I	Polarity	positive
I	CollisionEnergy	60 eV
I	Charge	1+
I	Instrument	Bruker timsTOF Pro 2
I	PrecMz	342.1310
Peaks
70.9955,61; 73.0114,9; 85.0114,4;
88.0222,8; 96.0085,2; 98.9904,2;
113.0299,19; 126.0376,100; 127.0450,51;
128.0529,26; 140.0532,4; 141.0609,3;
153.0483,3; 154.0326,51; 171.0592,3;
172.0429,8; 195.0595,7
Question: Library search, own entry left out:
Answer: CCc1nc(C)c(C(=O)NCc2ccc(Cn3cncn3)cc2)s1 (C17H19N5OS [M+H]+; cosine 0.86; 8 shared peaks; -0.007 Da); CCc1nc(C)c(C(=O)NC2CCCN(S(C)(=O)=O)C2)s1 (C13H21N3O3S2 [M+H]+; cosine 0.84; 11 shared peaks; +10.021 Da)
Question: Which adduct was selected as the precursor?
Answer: [M+H]+
Question: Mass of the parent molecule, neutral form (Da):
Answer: 341.1232
Question: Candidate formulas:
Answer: C17H18F3NO3 (-0.5 ppm), C15H23N3O2S2 (+1.6 ppm), C14H19F4NO4 (-3.8 ppm), C7H19F4N7O2S (-5.8 ppm), C11H20F5NO5 (-7.2 ppm); 61 CHNOPSFCl formulas within 10 ppm
Question: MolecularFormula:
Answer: C15H23N3O2S2
Question: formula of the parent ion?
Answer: C15H24N3O2S2+
Question: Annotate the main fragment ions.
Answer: 154.0326 C7H8NOS+; 126.0376 C6H8NS+; 70.9955 C3H3S+
Question: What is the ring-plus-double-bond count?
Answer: 6
Question: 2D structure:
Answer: CCc1nc(C)c(C(=O)N2CSCC2C(=O)NC(C)CC)s1
